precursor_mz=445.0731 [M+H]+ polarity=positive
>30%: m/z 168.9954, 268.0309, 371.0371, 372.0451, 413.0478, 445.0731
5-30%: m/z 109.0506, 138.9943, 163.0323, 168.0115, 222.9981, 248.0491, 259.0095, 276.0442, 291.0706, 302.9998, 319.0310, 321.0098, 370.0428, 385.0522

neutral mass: 444.0659
formula: C20H17ClN4O4S
fragments: 413.0478 C19H14ClN4O3S+; 385.0522 C18H14ClN4O2S+; 371.0371 C17H12ClN4O2S+; 291.0706 C16H11N4S+; 248.0491 C11H10N3O2S+
smiles: n1nc(C)n2c1C(CC(=O)OC)N=C(c1ccc(Cl)cc1)c1c-2sc(C(=O)O)c1C
name: PROTAC BET-binding moiety 2
instrument: Orbitrap ID-X
collision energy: NCE 20/30/60 merged
